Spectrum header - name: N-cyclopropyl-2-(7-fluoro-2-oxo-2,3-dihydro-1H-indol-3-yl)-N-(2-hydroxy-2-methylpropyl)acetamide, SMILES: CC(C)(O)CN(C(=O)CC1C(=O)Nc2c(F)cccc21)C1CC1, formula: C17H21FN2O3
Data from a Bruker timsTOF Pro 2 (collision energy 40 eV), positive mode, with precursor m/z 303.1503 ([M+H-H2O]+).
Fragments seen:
112.1124 (17, C7H14N+), 136.0562 (4, C8H7FN+), 146.0406 (32, C9H5FN+), 150.0356 (3, C8H5FNO+), 164.0514 (100, C9H7FNO+)
